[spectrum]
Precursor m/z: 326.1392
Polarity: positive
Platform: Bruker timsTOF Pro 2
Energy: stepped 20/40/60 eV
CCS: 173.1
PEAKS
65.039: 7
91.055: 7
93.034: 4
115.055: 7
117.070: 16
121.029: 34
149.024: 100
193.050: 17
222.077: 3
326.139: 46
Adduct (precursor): [M+H]+
Peak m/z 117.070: C9H9+
Diagnostic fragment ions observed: 91.055 = benzyl/tropylium
Elemental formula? C19H19NO4
Degrees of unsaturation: 11
Detected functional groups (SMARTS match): carboxylic acid; amide; benzene ring; morpholine
Compound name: 3-(2-benzylmorpholine-4-carbonyl)benzoic acid
Enter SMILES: O=C(O)c1cccc(C(=O)N2CCOC(Cc3ccccc3)C2)c1
